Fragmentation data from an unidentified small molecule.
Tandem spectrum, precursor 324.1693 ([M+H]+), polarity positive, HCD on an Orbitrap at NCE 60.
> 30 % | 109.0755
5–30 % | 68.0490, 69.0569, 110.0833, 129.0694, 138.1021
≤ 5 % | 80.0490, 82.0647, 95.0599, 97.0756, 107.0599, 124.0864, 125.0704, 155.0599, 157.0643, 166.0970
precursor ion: C19H22N3O2+
formula: C19H21N3O2
groups: amide; benzene ring; pyrazole
smiles: Cc1nn(C)cc1CN(C)C(=O)COc1ccc2ccccc2c1
